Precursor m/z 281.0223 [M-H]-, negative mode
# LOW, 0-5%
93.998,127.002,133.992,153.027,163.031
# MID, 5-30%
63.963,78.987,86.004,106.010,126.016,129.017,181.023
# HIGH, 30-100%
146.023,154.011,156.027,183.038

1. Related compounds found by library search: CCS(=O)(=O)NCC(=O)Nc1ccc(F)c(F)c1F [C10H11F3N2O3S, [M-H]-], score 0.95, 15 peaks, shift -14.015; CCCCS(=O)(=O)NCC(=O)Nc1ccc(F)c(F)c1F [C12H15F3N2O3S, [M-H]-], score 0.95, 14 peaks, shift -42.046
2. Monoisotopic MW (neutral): 282.0286
3. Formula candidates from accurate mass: C9H9F3N2O3S (+3.5 ppm), C14H6N2O5 (+6.8 ppm), C11H16ClFOS2 (-6.9 ppm), C12H8F2N2O2S (+7.5 ppm), C11H8ClFN4O2 (-8.5 ppm); 58 CHNOPSFCl formulas within 10 ppm
4. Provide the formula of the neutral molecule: C9H9F3N2O3S
5. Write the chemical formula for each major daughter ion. 156.027 C7H4F2NO-, 154.011 C7H2F2NO-, 146.023 C6H3F3N-, 133.992 C3H4NO3S-, 126.016 C6H2F2N-, 106.010 C6HFN-, 78.987 CH3O2S-, 63.963 O2S-
6. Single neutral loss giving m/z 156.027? C2H4FNO2S
7. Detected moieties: amide, sulfonamide, benzene ring, aryl fluoride
8. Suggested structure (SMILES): CS(=O)(=O)NCC(=O)Nc1ccc(F)c(F)c1F
9. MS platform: Bruker timsTOF Pro 2
10. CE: 40 eV
11. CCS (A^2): 151.2
